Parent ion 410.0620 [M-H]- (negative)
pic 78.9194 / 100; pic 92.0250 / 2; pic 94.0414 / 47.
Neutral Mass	411.0695
Formula	C19H18BrN5O
Fragments	94.0414 C4H4N3-; 78.9194 Br-
Smiles	C(CNc1ncccn1)NC(=O)c1ccc(-c2cccc(Br)c2)nc1C
Name	6-(3-bromophenyl)-2-methyl-N-{2-[(pyrimidin-2-yl)amino]ethyl}pyridine-3-carboxamide
Instrument	Bruker timsTOF Pro 2
Collision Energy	60 eV
Ccs	200.8
